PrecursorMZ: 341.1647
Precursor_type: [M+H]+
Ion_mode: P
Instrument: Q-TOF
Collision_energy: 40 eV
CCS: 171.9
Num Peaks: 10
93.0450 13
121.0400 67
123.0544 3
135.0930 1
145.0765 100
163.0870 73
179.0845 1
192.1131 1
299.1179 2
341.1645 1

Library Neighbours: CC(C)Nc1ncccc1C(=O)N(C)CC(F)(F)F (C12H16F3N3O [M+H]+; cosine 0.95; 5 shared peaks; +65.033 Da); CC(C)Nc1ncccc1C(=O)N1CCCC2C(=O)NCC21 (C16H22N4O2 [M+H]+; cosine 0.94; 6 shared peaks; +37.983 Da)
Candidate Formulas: C15H24N4O3S (+1.5 ppm), C14H29ClN2O3S (-3.9 ppm), C12H22F2N4O5 (+4.7 ppm), C16H25N2O4P (+6.6 ppm); 46 CHNOPSFCl formulas within 10 ppm
Formula: C15H24N4O3S
Precursor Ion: C15H25N4O3S+
Groups: amide; sulfonamide; pyridine; piperazine
Smiles: CC(C)Nc1ncccc1C(=O)N1CCN(S(C)(=O)=O)C(C)C1
